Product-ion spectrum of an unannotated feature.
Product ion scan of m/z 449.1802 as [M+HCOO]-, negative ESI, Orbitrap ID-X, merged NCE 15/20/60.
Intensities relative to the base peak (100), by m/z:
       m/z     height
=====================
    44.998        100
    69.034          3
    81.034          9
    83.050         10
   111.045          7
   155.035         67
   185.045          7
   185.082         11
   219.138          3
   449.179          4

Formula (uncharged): C22H28O7
Functional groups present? ester; lactone; alcohol; methoxy
Candidate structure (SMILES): COC(=O)C=CC=CC(=O)OC1C=C2COC(=O)C2(O)C2(C)CCCC(C)(C)C12
